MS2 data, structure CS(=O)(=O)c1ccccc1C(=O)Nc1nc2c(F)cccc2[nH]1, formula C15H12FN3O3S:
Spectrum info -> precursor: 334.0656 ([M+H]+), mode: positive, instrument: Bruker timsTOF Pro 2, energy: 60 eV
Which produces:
M, 5 to 30% at m/z 65.0388 91.0542 96.0032 97.0111 107.0489 109.0110 109.0285 110.0365 111.0263 120.0205 121.0281 125.0060 185.0067.
S, over 30% at m/z 76.0309 80.0258 81.0336 92.0256 104.0260 151.9931 183.0117.
